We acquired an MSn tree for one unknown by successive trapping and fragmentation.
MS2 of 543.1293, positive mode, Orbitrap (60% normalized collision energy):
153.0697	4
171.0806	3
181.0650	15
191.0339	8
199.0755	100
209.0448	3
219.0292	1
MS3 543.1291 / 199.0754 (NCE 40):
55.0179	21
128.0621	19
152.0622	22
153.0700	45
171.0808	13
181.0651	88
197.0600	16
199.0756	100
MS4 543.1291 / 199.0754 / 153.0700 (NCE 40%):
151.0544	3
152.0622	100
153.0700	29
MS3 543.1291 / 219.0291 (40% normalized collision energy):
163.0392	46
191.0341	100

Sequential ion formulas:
C30H23O10+, minus C17H12O8 gives C13H11O2+, minus CH2O2 gives C12H9+
C30H23O10+, minus C19H16O5 gives C11H7O5+
{"adduct": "[M+H]+", "formula": "C30H22O10", "class": "Chalcones and dihydrochalcones", "name": "Chamaechromone", "smiles": "c1cc(C(c2ccc(O)cc2)C(C(=O)c2c(O)cc(O)cc2O)c2coc3cc(O)cc(O)c3c2=O)ccc1O"}
